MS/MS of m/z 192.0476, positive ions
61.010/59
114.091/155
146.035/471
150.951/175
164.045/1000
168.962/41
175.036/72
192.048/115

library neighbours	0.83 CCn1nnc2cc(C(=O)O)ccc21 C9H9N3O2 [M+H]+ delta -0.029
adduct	[M+H-H2O]+
formula	C10H11NO2S
groups	carboxylic acid, thiazole
smiles	O=C(O)c1sc(C2CC2)nc1C1CC1
name	dicyclopropyl-1,3-thiazole-5-carboxylic acid
instrument	Orbitrap ID-X
collision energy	NCE 15
